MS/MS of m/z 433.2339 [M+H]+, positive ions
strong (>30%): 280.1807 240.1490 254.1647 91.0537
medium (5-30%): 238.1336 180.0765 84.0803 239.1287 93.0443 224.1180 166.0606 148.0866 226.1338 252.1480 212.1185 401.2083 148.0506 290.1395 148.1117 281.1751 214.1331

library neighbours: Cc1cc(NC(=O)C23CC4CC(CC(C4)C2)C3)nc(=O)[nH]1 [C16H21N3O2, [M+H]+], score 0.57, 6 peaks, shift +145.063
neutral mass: 432.2274
candidate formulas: C14H34FN6O6P (+1.1 ppm), C24H28N6O2 (-1.7 ppm), C21H37O7P (-2.5 ppm), C17H33F4N4O2P (-2.6 ppm), C13H33FN8O5S (-2.9 ppm); 63 CHNOPSFCl formulas within 5 ppm
formula: C24H28N6O2
fragments: 280.1807 C18H22N3+; 254.1647 C16H20N3+; 240.1490 C15H18N3+
diagnostic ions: 91.0537 = benzyl/tropylium
smiles: COC(=O)c1cnc(N2CCN(c3nnc(Cc4ccccc4)c(C)c3C)CC2C)cn1
instrument: Orbitrap ID-X
collision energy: NCE 60%
